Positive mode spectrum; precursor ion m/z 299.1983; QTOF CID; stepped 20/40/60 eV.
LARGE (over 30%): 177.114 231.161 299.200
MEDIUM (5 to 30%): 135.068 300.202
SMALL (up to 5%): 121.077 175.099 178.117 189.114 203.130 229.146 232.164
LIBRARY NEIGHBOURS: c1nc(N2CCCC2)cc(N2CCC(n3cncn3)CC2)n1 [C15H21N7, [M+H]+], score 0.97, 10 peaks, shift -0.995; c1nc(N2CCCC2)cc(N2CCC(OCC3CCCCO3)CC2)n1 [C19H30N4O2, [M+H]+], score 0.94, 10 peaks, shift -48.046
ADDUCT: [M+H]+
CANDIDATE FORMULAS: C16H22N6 (+1.4 ppm), C15H27ClN4 (-4.7 ppm), C15H26N2O4 (+5.9 ppm), C13H28F2N2OS (+6.6 ppm); 16 CHNOPSFCl formulas within 10 ppm
FORMULA: C16H22N6
SMILES: c1cnn(C2CCN(c3cc(N4CCCC4)ncn3)CC2)c1
